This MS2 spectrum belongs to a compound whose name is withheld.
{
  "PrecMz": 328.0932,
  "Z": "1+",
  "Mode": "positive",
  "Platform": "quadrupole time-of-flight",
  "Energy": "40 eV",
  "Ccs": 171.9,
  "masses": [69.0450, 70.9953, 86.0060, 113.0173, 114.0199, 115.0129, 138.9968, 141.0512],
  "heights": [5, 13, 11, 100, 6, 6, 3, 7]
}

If [M+H]+ is correct, the neutral compound is 328.0932 - 1.0073 = 327.0859 Da.
Only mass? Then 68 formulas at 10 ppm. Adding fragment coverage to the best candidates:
C11H16F3N3O3S -1.6 ppm, 100%
C14H15F2N3O2S +1.9 ppm, 100%
C9H16ClF2N7S +4.5 ppm, 100%
C11H13F4N3O4 +5.2 ppm, 100%
C10H15F2N3O7 -5.8 ppm, 100%
Explained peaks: C14H15F2N3O2S ties C11H13F4N3O4. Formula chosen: C14H15F2N3O2S (+1.9 ppm, RDBE 8).
Product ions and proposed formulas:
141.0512 C8H7F2+, loss of C6H9N3O2S
113.0173 C4H5N2S+, loss of C10H11F2NO2
86.0060 C3H4NS+, loss of C11H12F2N2O2
69.0450 C3H5N2+, loss of C11H11F2NO2S
Answer: C14H15F2N3O2S, COCc1csc(NC(=O)NCCc2cc(F)ccc2F)n1
